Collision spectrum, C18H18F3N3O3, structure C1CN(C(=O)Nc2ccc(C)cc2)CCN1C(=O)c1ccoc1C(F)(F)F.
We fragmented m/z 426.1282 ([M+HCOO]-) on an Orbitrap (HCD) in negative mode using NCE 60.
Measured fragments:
{41.9981, 12%} (CNO-);
{44.9977, 7%};
{87.0047, 21%} (C4HF2-);
{111.0559, 4%} (C5H7N2O-);
{114.9996, 13%} (C5HF2O-);
{135.0056, 100%}
